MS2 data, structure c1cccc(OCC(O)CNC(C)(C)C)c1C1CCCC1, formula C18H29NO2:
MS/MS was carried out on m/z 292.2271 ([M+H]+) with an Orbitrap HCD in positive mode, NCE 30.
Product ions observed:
1) 56.0494;138
2) 57.0698;144
3) 74.0599;469
4) 133.0648;308
5) 168.1022;268
6) 201.1279;338
7) 236.1652;999
8) 292.2284;49
